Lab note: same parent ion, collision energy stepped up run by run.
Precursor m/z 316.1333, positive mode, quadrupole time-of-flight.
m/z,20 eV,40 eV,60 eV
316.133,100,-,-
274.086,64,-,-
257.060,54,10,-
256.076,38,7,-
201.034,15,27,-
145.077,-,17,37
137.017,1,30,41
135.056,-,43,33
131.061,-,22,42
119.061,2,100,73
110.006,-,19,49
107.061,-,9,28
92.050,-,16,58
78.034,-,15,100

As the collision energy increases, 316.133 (C13H22N3O4S+) gives way to 78.034 (C5H4N+) as the dominant ion.
Q: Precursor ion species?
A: [M+H]+
Q: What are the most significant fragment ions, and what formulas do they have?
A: 274.086 C10H16N3O4S+; 257.060 C10H13N2O4S+; 256.076 C10H14N3O3S+; 201.034 C7H9N2O3S+; 145.077 C9H9N2+; 137.017 C6H5N2S+; 135.056 C7H7N2O+; 131.061 C8H7N2+
Q: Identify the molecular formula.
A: C13H21N3O4S
Q: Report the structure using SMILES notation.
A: CC(C)OCC1CN(c2ncccc2S(N)(=O)=O)CCO1
